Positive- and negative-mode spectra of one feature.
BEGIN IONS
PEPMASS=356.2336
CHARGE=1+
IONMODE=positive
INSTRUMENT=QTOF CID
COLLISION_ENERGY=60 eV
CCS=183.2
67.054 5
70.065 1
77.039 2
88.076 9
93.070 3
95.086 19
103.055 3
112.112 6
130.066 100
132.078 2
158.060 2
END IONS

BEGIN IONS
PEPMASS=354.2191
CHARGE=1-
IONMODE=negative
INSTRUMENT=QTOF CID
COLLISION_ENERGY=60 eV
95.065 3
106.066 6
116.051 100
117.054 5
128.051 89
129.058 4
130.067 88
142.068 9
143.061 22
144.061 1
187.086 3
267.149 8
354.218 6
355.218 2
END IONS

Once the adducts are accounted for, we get 355.2263 from 356.2336 as [M+H]+, 355.2264 from 354.2191 as [M-H]-.
Formula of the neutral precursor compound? C21H29N3O2. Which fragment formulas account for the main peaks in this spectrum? from the [M+H]+ precursor, 130.066 C9H8N+; 112.112 C7H14N+; 95.086 C7H11+; 88.076 C4H10NO+; 67.054 C5H7+. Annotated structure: O=C(Cc1c[nH]c2ccccc12)NCC1(N2CCOCC2)CCCCC1. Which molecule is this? 2-(1H-indol-3-yl)-N-{[1-(morpholin-4-yl)cyclohexyl]methyl}acetamide.
